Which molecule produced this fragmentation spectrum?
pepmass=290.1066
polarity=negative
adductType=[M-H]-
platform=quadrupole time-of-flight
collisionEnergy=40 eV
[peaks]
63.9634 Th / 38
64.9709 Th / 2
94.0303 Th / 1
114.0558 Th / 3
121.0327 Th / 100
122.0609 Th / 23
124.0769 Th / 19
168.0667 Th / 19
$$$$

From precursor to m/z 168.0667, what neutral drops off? C4H10O2S
Assigned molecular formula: C12H21NO5S
Double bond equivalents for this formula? 3
Functional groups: carboxylic acid, amide, pyrrolidine
Suggested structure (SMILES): CC(C)CS(=O)(=O)CCC(=O)N1CCCC1C(=O)O
